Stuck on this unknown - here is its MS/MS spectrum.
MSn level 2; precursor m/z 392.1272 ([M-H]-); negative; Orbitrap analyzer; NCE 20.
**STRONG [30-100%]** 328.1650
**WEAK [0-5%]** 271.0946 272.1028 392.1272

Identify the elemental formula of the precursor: C18H22N3O5S-
Fragmentation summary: 328.1650 C18H22N3O3-
Formula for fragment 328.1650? C18H22N3O3-
Best-fit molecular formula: C18H23N3O5S
Proposed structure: COc1cccc(C(=O)Nc2c3c(nn2C(C)(C)C)CS(=O)(=O)C3)c1OC
